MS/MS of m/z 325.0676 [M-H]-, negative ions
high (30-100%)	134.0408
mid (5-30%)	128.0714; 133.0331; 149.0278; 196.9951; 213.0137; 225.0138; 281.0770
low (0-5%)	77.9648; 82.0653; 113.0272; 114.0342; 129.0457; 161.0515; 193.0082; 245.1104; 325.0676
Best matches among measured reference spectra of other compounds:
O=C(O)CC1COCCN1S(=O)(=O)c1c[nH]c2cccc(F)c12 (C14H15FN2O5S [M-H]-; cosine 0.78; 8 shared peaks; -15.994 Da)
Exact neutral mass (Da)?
326.0737
Assigned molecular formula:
C14H15FN2O4S
Which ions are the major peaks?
213.0137 C8H6FN2O2S-; 196.9951 C8H4FNO2S-; 134.0408 C8H5FN-; 133.0331 C5H9O2S-; 128.0714 C6H10NO2-
Any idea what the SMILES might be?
CC1(C(=O)O)CCN(S(=O)(=O)c2c[nH]c3cccc(F)c23)C1
Which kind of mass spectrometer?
Bruker timsTOF Pro 2
Collision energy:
40 eV
CCS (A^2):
165.9
